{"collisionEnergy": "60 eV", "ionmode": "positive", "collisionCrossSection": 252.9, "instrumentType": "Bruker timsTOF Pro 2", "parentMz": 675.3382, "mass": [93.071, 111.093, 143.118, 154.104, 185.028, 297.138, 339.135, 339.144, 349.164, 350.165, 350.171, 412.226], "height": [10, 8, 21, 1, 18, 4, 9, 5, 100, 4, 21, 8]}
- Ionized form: [2M+Na]+
- Neutral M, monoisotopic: 326.1743
- Which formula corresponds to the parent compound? C18H22N4O2
- Annotate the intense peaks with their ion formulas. 349.164 C18H22N4NaO2+
- Which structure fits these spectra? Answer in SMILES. CC1CC(C(=O)Nc2nc3ccccc3nc2N2CCCC2)CO1
